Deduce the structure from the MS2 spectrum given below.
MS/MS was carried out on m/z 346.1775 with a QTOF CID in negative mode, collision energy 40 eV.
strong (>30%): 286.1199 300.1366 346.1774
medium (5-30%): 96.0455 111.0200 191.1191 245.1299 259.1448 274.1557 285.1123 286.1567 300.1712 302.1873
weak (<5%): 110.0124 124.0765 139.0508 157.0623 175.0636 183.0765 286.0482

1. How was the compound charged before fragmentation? [M-H]-
2. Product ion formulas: 302.1873 C17H24N3O2-; 300.1712 C17H22N3O2-; 300.1366 C16H18N3O3-; 286.1199 C15H16N3O3-; 274.1557 C15H20N3O2-; 259.1448 C15H19N2O2-; 111.0200 C4H3N2O2-; 96.0455 C5H6NO-
3. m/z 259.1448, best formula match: C15H19N2O2-
4. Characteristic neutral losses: CO2 (carbon dioxide) to 302.1873; CH2O2 (formic acid (or H2O + CO)) to 300.1712
5. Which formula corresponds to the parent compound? C18H25N3O4
6. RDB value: 8
7. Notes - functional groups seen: carboxylic acid; amide; methoxy; secondary amine; aniline nitrogen; benzene ring; piperidine
8. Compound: (2S,5R)-5-{[1-(2-methoxyphenyl)piperidin-4-yl]carbamoyl}pyrrolidine-2-carboxylic acid
9. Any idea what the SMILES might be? COc1ccccc1N1CCC(NC(=O)C2CCC(C(=O)O)N2)CC1
